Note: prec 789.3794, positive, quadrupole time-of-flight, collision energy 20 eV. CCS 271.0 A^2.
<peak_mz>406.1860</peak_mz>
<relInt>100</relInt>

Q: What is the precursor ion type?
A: [2M+Na]+
Q: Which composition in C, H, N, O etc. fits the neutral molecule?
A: C20H25N5O3
Q: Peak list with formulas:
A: 406.1860 C20H25N5NaO3+
